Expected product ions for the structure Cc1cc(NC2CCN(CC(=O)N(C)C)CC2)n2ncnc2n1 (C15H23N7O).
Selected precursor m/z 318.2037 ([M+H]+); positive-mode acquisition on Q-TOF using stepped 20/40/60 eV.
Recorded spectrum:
96.082,0.46(C6H10N+) 109.052,0.05 115.088,0.04(C5H11N2O+) 124.077,0.04(C7H10NO+) 149.083,0.07 150.079,0.08(C6H8N5+) 167.118,0.07(C9H15N2O+) 169.134,0.51(C9H17N2O+) 202.110,0.38(C10H12N5+) 245.152,0.13(C12H17N6+) 318.204,1.00(C15H24N7O+)
CCS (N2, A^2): 176.7
